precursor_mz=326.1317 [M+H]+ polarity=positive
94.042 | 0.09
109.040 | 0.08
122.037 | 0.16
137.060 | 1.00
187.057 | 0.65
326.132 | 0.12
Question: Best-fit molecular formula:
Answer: C15H17F2N3O3
Question: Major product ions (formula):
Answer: 187.057 C9H9F2O2+; 137.060 C8H9O2+; 109.040 C5H5N2O+
Question: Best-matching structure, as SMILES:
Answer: COc1cc(CN(C)C(=O)c2cnn(C)c2)ccc1OC(F)F
Question: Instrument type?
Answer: Bruker timsTOF Pro 2
Question: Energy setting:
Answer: stepped 20/40/60 eV
Question: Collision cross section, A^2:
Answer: 175.7
